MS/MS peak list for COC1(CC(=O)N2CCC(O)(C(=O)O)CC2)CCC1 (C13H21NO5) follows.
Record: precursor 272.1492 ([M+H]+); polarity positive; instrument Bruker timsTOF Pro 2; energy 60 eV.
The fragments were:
70.029 (62), 80.050 (80), 82.066 (73), 83.050 (100), 98.024 (60), 99.044 (26), 101.023 (30), 110.061 (64)
